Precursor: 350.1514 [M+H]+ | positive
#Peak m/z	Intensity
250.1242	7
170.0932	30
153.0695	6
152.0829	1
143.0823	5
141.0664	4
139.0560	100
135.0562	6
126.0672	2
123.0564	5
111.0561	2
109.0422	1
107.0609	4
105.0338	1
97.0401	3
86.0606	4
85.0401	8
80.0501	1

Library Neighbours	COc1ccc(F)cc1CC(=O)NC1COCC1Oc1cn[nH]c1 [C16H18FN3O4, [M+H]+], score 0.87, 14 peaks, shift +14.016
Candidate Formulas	C17H20FN3O4 (+1.0 ppm), C11H21FN7O3P (+3.9 ppm), C15H17F2N7O (-6.1 ppm); 60 CHNOPSFCl formulas within 10 ppm
Formula	C17H20FN3O4
Precursor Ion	C17H21FN3O4+
Fragments	250.1242 C14H17FNO2+, 143.0823 C6H11N2O2+, 139.0560 C8H8FO+, 107.0609 C6H7N2+, 85.0401 C3H5N2O+
Rdbe	9
Smiles	c1cc(OC)c(F)cc1CCC(=O)NC1COCC1Oc1cn[nH]c1
Instrument	Bruker timsTOF Pro 2
Collision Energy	40 eV
Ccs	172.9
